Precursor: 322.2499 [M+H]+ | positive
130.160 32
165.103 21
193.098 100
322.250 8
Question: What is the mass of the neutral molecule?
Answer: 321.2416
Question: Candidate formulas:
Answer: C15H32FN3O3 (-0.5 ppm), C18H31N3O2 (+3.1 ppm), C13H29F2N7 (-8.2 ppm); 10 CHNOPSFCl formulas within 10 ppm
Question: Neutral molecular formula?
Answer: C18H31N3O2
Question: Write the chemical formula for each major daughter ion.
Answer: 193.098 C10H13N2O2+; 165.103 C9H13N2O+; 130.160 C8H20N+
Question: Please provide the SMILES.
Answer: CC(C)CN(CC(C)C)C(=O)Cn1nc(C(C)(C)C)ccc1=O
Question: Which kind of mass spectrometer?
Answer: Bruker timsTOF Pro 2
Question: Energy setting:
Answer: 20 eV
Question: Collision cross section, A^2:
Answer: 180.2
